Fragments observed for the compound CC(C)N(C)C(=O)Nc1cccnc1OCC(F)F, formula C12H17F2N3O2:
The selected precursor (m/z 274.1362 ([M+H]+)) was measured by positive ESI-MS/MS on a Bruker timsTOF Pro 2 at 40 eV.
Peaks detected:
peak 82.052 I=6
peak 93.045 I=7
peak 110.048 I=100
peak 119.025 I=8
peak 136.027 I=13
peak 137.034 I=9
peak 149.059 I=4
peak 150.067 I=4
peak 175.068 I=9
peak 181.042 I=5
peak 201.048 I=6
